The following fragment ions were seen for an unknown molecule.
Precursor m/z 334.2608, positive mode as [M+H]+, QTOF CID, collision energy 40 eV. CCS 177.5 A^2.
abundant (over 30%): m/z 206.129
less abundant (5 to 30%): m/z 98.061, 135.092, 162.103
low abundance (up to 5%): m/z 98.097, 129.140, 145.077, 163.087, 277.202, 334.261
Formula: C18H31N5O
Smiles: CN1CCN(CCNC(=O)C2CCc3cnn(C)c3C2)CC1(C)C
